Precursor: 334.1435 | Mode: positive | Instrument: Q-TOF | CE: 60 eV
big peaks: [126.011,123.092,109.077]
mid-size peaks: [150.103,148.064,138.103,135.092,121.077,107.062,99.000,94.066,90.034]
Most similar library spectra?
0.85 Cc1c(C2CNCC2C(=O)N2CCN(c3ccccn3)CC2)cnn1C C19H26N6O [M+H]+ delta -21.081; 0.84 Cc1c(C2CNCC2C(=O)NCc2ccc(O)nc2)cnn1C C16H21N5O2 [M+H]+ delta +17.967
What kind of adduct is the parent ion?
[M+H]+
Formula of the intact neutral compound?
C16H20ClN5O
Molecular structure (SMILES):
Cc1c(C2CNCC2C(=O)NCc2ccc(Cl)cn2)cnn1C
